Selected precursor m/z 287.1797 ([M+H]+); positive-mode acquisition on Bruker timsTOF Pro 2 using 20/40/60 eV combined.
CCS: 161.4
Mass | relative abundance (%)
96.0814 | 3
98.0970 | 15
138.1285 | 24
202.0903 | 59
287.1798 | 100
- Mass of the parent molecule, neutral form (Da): 286.1715
- Which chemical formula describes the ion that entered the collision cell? C14H27N2O2S+
- MS2 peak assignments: 202.0903 C9H16NO2S+; 138.1285 C9H16N+; 98.0970 C6H12N+; 96.0814 C6H10N+
- Which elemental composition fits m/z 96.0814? C6H10N+
- Which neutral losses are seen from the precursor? C5H11N (piperidine) to 202.0903
- Formula: C14H26N2O2S
- What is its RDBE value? 3
- What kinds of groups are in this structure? tertiary amine; sulfonamide; piperidine
- Assigned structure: C1CC1S(=O)(=O)N1CCC(CN2CCCCC2)CC1
- Structure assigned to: 1-(cyclopropanesulfonyl)-4-[(piperidin-1-yl)methyl]piperidine
